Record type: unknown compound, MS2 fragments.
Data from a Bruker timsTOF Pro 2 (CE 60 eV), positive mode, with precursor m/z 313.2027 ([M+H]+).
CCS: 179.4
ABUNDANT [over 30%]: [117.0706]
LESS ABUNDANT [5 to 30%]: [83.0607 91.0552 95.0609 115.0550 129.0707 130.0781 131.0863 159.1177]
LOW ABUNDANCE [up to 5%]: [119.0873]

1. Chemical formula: C18H24N4O
2. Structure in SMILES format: CC(NC(=O)NCc1cnn(C)c1)c1ccc2c(c1)CCCC2
